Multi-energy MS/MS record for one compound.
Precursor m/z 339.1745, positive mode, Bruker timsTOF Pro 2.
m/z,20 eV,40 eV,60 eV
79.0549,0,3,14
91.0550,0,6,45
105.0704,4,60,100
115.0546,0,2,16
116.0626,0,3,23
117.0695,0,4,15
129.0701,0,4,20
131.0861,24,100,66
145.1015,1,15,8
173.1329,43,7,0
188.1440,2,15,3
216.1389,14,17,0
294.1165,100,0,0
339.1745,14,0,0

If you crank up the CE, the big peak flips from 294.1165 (C15H20NO3S+) to 105.0704 (C8H9+).
Q: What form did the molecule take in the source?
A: [M+H]+
Q: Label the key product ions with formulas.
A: 294.1165 C15H20NO3S+, 216.1389 C14H18NO+, 188.1440 C13H18N+, 173.1329 C13H17+, 145.1015 C11H13+, 131.0861 C10H11+, 129.0701 C10H9+, 117.0695 C9H9+
Q: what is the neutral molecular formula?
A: C17H26N2O3S
Q: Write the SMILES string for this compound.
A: CN(C)S(=O)(=O)CC(=O)N1CCC(c2ccc(C)cc2)C1CC
